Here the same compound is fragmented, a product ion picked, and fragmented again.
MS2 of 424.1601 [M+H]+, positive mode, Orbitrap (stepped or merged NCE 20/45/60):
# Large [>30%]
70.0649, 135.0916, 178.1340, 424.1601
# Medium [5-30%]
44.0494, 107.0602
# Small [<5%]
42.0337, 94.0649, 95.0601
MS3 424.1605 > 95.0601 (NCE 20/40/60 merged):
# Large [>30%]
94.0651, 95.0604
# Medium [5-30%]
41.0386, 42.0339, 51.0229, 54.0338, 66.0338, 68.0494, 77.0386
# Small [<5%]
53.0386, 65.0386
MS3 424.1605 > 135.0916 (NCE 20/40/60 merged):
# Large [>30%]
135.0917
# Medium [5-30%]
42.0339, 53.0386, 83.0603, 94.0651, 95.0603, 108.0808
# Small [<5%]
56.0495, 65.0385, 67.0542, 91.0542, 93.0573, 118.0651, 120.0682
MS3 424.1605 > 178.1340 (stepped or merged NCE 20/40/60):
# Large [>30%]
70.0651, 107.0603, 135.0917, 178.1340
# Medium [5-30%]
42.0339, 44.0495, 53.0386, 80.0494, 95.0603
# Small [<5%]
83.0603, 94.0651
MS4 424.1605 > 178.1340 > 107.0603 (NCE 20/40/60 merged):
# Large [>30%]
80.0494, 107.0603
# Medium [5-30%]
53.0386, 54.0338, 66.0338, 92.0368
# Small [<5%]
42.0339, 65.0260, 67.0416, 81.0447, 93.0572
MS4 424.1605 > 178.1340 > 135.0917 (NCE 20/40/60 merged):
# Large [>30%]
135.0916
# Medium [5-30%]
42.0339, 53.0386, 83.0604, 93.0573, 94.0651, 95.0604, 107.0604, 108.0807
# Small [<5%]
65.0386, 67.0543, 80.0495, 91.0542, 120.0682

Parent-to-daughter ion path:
C22H23FN5OS+ -(C17H16FN3OS)-> C5H7N2+
C22H23FN5OS+ -(C14H12FN3OS)-> C8H11N2+
C22H23FN5OS+ -(C12H7FN2OS)-> C10H16N3+ -(C4H9N)-> C6H7N2+
C22H23FN5OS+ -(C12H7FN2OS)-> C10H16N3+ -(C2H5N)-> C8H11N2+
{"formula": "C22H22FN5OS", "smiles": "c1(C)[nH]ncc1C1CCN(Cc2nc3cc(-c4ccc(F)cc4)sc3c(=O)[nH]2)CC1"}
